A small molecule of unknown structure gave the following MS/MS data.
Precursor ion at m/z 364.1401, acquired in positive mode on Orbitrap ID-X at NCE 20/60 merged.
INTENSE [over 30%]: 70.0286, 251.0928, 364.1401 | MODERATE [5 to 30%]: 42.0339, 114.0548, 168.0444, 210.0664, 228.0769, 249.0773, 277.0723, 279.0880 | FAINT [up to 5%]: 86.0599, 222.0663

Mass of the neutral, [M+H]+ basis: 364.1401 - 1.0073 = 363.1328 Da
The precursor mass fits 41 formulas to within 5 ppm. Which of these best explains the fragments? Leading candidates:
C11H18F5N5O3 -0.4 ppm, 94%
C19H17N5O3 -0.9 ppm, 100%
C11H21N7O5S +0.9 ppm, 94%
C10H19FN9O3P -1.2 ppm, 100%
C13H18N9O2P +2.0 ppm, 100%
Parsimony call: C19H17N5O3 (-0.9 ppm, RDBE 14) beats C13H18N9O2P, which covers the fragments equally but needs more heteroatom kinds.
Explaining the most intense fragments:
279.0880 C15H11N4O2+, loss of C4H7NO
277.0723 C15H9N4O2+, loss of morpholine (C4H9NO)
251.0928 C14H11N4O+, loss of C5H7NO2
249.0773 C14H9N4O+, loss of C5H9NO2
228.0769 C12H10N3O2+, loss of C7H8N2O
210.0664 C12H8N3O+, loss of C7H10N2O2
114.0548 C5H8NO2+, loss of C14H10N4O
70.0286 C3H4NO+, loss of C16H14N4O2
42.0339 C2H4N+, loss of C17H14N4O3
Product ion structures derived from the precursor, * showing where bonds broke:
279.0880 *C(=O)c1cnc2ccc(-c3ccc4oc(N)nc4c3)cn12
277.0723 *C(=O)c1cnc2ccc(-c3ccc4oc(N)nc4c3)cn12
251.0928 *c1cnc2ccc(-c3ccc4oc(N)nc4c3)cn12
249.0773 *c1cnc2ccc(-c3ccc4oc(N)nc4c3)cn12
So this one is Serabelisib, C19H17N5O3, with SMILES Nc1nc2cc(-c3ccc4ncc(C(=O)N5CCOCC5)n4c3)ccc2o1.
